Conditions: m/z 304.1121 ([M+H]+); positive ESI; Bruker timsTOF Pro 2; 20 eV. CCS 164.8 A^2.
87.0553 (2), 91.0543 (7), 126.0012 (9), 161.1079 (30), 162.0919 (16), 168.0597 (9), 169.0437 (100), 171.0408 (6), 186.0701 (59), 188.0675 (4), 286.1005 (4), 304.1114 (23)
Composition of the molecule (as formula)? C15H17N3O2S. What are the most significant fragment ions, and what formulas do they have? 186.0701 C7H12N3OS+, 169.0437 C7H9N2OS+, 161.1079 C10H13N2+. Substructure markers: 91.0543 = benzyl/tropylium. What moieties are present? amide; benzene ring; thiazole. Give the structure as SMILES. Cc1ncc(C(=O)NCCNC(=O)Cc2ccccc2)s1. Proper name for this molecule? N-{2-[(2-methyl-1,3-thiazol-5-yl)formamido]ethyl}-2-phenylacetamide.
